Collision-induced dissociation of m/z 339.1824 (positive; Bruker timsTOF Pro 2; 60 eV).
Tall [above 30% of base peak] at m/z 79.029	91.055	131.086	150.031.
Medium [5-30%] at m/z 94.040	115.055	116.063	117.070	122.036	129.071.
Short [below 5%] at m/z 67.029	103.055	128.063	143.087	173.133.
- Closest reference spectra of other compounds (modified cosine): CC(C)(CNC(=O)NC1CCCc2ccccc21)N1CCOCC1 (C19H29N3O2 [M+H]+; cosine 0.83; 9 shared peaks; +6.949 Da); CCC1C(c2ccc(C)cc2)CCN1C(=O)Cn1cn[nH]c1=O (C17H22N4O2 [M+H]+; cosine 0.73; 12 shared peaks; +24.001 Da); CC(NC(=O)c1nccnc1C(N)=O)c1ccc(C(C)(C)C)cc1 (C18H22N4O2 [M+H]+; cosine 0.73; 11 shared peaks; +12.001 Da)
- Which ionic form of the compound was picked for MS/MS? [M+H]+
- Deduce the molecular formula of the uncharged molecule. C19H22N4O2
- Precursor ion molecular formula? C19H23N4O2+
- Assigned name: N2-[(1R)-7-(propan-2-yl)-1,2,3,4-tetrahydronaphthalen-1-yl]pyrazine-2,3-dicarboxamide
- 2D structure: CC(C)c1ccc2c(c1)C(NC(=O)c1nccnc1C(N)=O)CCC2
